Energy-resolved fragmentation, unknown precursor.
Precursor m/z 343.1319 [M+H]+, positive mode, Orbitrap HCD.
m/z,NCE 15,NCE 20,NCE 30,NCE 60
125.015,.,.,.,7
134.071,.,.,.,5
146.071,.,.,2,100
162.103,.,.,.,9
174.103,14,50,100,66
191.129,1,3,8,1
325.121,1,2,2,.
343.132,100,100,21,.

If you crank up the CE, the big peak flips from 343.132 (C18H20ClN4O+) to 146.071 (C8H8N3+).
fragments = 174.103 C10H12N3+; 146.071 C8H8N3+
formula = C18H19ClN4O
smiles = c1ccc2nc(CCNC(=O)Cc3ccc(Cl)cc3)n(CC)c2n1
name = 2-(4-CHLOROPHENYL)-N-(2-{3-ETHYL-3H-IMIDAZO[4,5-B]PYRIDIN-2-YL}ETHYL)ACETAMIDE
